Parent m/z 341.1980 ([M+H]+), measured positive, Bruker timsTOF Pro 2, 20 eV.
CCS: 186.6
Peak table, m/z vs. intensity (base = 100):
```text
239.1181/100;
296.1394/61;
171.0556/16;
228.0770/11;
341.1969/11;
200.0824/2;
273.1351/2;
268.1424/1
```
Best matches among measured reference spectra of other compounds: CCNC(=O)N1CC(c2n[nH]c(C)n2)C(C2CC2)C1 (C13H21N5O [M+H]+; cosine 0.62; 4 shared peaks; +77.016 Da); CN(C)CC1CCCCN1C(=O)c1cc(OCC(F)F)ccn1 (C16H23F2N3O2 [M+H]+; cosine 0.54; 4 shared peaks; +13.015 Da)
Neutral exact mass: 340.1899
Possible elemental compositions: C16H25FN4O3 (-1.0 ppm), C19H24N4O2 (+2.3 ppm), C11H28N6O4S (+4.3 ppm), C16H30F2O3S (+6.9 ppm), C17H34Cl2O2 (-8.4 ppm); 37 CHNOPSFCl formulas within 10 ppm
Which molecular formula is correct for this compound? C19H24N4O2
Annotate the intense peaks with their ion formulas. 296.1394 C17H18N3O2+; 239.1181 C15H15N2O+; 228.0770 C12H10N3O2+; 171.0556 C10H7N2O+
Connectivity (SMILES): CN(C)C(=O)CNC(=O)c1cnn(C2CCCC2)c1-c1ccccc1
